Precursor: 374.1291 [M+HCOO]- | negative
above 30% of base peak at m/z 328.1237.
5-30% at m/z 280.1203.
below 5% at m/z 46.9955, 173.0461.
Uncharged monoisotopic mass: 329.1310. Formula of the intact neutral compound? C16H19N5OS. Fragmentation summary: 328.1237 C16H18N5OS-, 280.1203 C15H14N5O-, 46.9955 CH3S-. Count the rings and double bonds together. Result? 10. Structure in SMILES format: CSCCC(C(=O)NCc1nnc2ccccn12)n1cccc1. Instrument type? Orbitrap ID-X. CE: NCE 20%.
